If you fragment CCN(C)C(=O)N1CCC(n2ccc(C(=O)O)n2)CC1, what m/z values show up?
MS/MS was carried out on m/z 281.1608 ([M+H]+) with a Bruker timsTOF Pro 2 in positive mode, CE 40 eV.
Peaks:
67.0558,0.068|84.0821,0.199|86.0612,0.596|92.0500,0.021|95.0250,1.000|110.0613,0.169|113.0350,0.050|119.0605,0.030|121.0400,0.069|125.0352,0.156|133.0767,0.034|161.0712,0.119|178.0983,0.024|204.0777,0.351|206.0918,0.022|222.0879,0.242
